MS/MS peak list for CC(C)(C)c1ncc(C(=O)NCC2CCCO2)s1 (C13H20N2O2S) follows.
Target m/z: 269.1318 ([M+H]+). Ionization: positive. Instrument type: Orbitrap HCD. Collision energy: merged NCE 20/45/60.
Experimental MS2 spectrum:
Small, ≤ 5 %: [57.0699 [C4H9+] 58.9951 126.0375 [C6H8NS+] 155.0278 [C6H7N2OS+] 170.0512 [C7H10N2OS+] 185.0744 [C8H13N2OS+] 254.1088 [C12H18N2O2S+]]
Medium, 5–30 %: [83.9903 [C3H2NS+] 112.0218 127.0451 [C6H9NS+] 140.0530 [C7H10NS+] 168.0478 [C8H10NOS+]]
Large, > 30 %: [86.0059 [C3H4NS+] 142.0686 [C7H12NS+] 269.1317 [C13H21N2O2S+]]
